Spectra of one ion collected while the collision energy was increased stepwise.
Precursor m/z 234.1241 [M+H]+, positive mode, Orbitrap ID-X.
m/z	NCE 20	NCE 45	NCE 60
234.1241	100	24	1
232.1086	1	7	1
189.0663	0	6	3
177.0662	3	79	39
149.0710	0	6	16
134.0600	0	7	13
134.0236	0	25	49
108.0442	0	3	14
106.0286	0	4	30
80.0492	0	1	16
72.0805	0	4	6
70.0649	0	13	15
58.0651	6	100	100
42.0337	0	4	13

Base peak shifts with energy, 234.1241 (C12H16N3O2+) first, then 58.0651 (C3H8N+) at the top of the ramp.
Question: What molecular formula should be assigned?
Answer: C12H15N3O2
Question: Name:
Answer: Pardoprunox
Question: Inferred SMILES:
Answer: CN1CCN(c2cccc3[nH]c(=O)oc23)CC1
